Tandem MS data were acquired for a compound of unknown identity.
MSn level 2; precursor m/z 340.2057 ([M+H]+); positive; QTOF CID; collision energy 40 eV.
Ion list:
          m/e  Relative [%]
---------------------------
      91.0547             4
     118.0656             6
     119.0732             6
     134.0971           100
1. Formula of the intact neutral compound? C17H29N3O2S
2. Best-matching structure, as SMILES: CCCS(=O)(=O)NC1CCN(Cc2ccccc2N(C)C)CC1
3. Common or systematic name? N-(1-{[2-(dimethylamino)phenyl]methyl}piperidin-4-yl)propane-1-sulfonamide
